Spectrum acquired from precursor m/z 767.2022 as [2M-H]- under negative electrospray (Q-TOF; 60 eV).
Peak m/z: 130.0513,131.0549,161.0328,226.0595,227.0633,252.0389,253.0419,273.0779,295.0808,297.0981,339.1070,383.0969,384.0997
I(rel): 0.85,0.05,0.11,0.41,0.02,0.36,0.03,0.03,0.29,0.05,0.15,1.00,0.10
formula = C16H15F3N4O4
precursor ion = C32H29F6N8O8-
smiles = Cc1c(C(=O)N2CCOC(C(=O)O)C2)cnn1-c1ccc(C(F)(F)F)cn1
name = 4-{5-methyl-1-[5-(trifluoromethyl)pyridin-2-yl]-1H-pyrazole-4-carbonyl}morpholine-2-carboxylic acid
